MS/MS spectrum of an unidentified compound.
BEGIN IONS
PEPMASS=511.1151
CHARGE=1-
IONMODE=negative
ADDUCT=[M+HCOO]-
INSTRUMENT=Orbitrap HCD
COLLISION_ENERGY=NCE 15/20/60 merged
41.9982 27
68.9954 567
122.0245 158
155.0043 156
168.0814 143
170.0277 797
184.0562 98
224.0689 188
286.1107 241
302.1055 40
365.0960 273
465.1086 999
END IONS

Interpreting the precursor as [M+HCOO]- gives M = 511.1151 - 44.9982, i.e. 466.1169 Da.
Got 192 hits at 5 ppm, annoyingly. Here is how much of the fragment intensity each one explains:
C12H19F5N8O4S -0.2 ppm, 100%
C14H25F3N4O6S2 +0.3 ppm, 100%
C14H17F3N8O7 -0.7 ppm, 100%
C22H21F3N2O4S -1.1 ppm, 100%
Both C22H21F3N2O4S and C14H17F3N8O7 account for the product ions equally. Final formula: C22H21F3N2O4S (-1.1 ppm, RDBE 12).
Subformula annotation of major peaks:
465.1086 C22H20F3N2O4S-, loss of formic acid from the adduct (CH2O2)
224.0689 C12H9F3N-, loss of C11H13NO6S
170.0277 C7H8NO2S-, loss of C16H14F3NO4
168.0814 C12H10N-, loss of C11H12F3NO6S
155.0043 C6H5NO2S-, loss of C17H17F3NO4
68.9954 CF3-, loss of C22H22N2O6S
Parts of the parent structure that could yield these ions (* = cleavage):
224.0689 *c1cn(*)c(-c2ccccc2C(F)(F)F)c1C
170.0277 *Nc1ccc(S(C)(=O)=O)cc1
155.0043 *Nc1ccc(S(*)(=O)=O)cc1
68.9954 *C(F)(F)F
Hit: Esaxerenone, C22H21F3N2O4S, Cc1c(C(=O)Nc2ccc(S(C)(=O)=O)cc2)cn(CCO)c1-c1ccccc1C(F)(F)F
State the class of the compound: Anilides
